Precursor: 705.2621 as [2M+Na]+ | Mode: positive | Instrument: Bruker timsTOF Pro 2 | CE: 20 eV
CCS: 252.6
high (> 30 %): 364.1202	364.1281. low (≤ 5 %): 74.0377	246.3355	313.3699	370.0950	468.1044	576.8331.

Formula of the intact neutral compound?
C16H18F3N3O2
Report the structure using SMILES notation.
n1c(C(=O)N(CCCC)CC(F)(F)F)coc1-c1ccnc(C)c1
